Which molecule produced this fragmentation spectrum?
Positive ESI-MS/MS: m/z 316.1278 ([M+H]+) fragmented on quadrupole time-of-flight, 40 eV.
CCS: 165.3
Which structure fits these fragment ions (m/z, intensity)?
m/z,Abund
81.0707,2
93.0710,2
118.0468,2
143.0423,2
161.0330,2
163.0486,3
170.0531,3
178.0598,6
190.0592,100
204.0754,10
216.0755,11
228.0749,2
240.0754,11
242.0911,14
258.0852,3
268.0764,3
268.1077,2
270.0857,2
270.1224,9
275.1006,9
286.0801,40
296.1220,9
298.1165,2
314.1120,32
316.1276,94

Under [M+H]+, neutral M equals 316.1278 - 1.0073 = 315.1205 Da.
We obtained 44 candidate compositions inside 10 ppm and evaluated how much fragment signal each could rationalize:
C15H20F2NO2P +1.8 ppm, 98%
C9H22FN5O2S2 +2.0 ppm, 97%
C14H16F3N3O2 +3.4 ppm, 99%
C12H13N9O2 +4.1 ppm, 96%
C11H23ClFN3O2S +6.9 ppm, 96%
Candidate C14H16F3N3O2 preferred (+3.4 ppm, RDBE 7); candidates such as C15H20F2NO2P achieve the same coverage only with more heteroatom kinds.
Major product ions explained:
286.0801 C12H11F3N3O2+, loss of C2H6
270.1224 C13H15F3N3+, loss of formic acid (or H2O + CO) (CH2O2)
242.0911 C11H11F3N3+, loss of C3H6O2 (methyl acetate or propionic acid)
240.0754 C11H9F3N3+, loss of C3H8O2
216.0755 C9H9F3N3+, loss of C5H8O2
204.0754 C8H9F3N3+, loss of C6H8O2
190.0592 C7H7F3N3+, loss of C7H10O2
Our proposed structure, Cc1cc(C(F)(F)F)nc(N2CCC3(CCOC3=O)CC2)n1, matches the formula C14H16F3N3O2.
